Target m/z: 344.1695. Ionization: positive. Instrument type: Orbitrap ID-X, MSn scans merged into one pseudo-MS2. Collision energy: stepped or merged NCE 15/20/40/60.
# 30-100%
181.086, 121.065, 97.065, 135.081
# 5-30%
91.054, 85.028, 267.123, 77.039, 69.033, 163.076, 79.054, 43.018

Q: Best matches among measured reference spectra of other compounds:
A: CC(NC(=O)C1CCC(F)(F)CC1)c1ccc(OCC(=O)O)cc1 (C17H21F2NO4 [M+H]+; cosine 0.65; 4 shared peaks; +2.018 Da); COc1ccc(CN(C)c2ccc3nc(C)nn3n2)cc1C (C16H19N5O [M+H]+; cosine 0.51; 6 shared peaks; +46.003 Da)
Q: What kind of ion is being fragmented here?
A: [M+NH4]+
Q: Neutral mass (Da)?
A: 326.1366
Q: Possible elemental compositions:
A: C9H19FN6O6 (+2.0 ppm), C16H22O7 (-2.7 ppm), C18H16F2N4 (+4.2 ppm); 27 CHNOPSFCl formulas within 5 ppm
Q: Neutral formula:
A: C16H22O7
Q: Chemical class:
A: Organic acids and derivatives > Carboxylic acids and derivatives > Tricarboxylic acids and derivatives
Q: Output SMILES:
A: CC=CC(=O)OC1C=CC(O)C(OC(C)=O)CCC(=O)OC1C
